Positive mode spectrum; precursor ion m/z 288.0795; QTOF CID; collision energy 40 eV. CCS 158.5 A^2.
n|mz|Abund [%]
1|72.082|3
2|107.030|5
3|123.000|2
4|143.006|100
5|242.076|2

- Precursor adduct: [M+H]+
- Exact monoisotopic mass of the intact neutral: 287.0724
- Give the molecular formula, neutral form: C13H15ClFNO3
- What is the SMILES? CC(C)(CNC(=O)Cc1c(F)cccc1Cl)C(=O)O
